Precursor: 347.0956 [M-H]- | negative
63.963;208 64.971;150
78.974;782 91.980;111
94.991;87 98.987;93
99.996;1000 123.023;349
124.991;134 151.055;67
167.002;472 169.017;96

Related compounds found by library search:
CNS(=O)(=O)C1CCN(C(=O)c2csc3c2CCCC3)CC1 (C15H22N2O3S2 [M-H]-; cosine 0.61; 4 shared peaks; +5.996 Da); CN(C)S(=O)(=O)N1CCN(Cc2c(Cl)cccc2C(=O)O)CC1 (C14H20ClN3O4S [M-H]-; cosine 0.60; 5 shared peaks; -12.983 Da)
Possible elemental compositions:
C10H22ClFN4O4S (-1.6 ppm), C13H21ClN4O3S (+1.7 ppm), C9H19F3N6OS2 (+4.3 ppm), C12H26FO4PS2 (+9.9 ppm); 104 CHNOPSFCl formulas within 10 ppm
Neutral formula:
C13H21ClN4O3S
Ion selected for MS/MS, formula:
C13H20ClN4O3S-
2D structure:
CCN(CC)S(=O)(=O)N1CCN(C(=O)c2cc(Cl)c[nH]2)CC1
Instrument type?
Bruker timsTOF Pro 2
Which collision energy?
60 eV
CCS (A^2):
180.7
